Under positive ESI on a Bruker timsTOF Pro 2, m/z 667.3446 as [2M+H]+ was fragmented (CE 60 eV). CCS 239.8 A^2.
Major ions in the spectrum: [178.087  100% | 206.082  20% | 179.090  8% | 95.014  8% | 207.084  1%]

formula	C17H23N3O4
groups	amide, lactam, piperidine, piperazine, furan
smiles	CCN1CCN(C(=O)C2CCCCN2C(=O)c2ccco2)CC1=O
